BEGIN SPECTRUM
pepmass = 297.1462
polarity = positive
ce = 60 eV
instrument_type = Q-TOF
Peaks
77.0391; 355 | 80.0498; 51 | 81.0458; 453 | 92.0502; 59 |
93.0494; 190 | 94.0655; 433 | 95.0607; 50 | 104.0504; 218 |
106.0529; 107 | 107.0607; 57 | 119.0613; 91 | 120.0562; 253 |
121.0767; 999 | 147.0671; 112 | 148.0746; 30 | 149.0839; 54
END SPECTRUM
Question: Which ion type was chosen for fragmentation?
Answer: [M+H]+
Question: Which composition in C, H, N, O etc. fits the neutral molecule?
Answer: C15H16N6O
Question: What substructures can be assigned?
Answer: amide; pyridine; imidazole; pyrazole
Question: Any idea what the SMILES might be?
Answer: c1(NC(=O)C2CCn3cncc3C2)cnc2n[nH]c(C)c2c1
